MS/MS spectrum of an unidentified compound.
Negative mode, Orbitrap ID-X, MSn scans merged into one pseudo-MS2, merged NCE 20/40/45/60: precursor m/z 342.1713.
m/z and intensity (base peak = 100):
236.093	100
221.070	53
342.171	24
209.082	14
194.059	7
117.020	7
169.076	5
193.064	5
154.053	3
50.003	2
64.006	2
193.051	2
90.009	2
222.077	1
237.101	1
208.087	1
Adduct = [M-H]-
Formula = C21H21N5
Smiles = CCc1ccc(Nc2ncnc3c2cnn3Cc2ccc(C)cc2)cc1
